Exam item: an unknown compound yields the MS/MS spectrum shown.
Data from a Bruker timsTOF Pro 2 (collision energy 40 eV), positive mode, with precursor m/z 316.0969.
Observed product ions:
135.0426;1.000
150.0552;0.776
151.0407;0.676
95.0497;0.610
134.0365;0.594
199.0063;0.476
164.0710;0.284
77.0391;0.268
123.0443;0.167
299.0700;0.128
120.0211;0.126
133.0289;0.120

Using [M+H]+, the arithmetic 316.0969 - 1.0073 gives 315.0896 Da for M.
Filtering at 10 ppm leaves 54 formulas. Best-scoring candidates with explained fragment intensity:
C10H11F2N7O3 +1.5 ppm, 100%
C13H13N7OS -1.9 ppm, 100%
C12H17N3O5S +2.3 ppm, 100%
In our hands C12H17N3O5S and C10H11F2N7O3 covered the product ions equally; we went with C12H17N3O5S (+2.3 ppm, RDBE 6).
Annotated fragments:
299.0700 C12H15N2O5S+, loss of ammonia (H3N)
199.0063 C8H7O4S+, loss of C4H11N3O
150.0552 C8H8NO2+, loss of C4H10N2O3S
135.0426 C8H7O2+, loss of C4H11N3O3S; methylenedioxybenzyl or methoxybenzoyl
133.0289 C8H5O2+, loss of C4H13N3O3S
77.0391 C6H5+, loss of C6H13N3O5S; phenyl
Solution: 2-methoxy-5-{methyl[(methylcarbamoyl)methyl]sulfamoyl}benzamide (C12H17N3O5S), SMILES CNC(=O)CN(C)S(=O)(=O)c1ccc(OC)c(C(N)=O)c1.
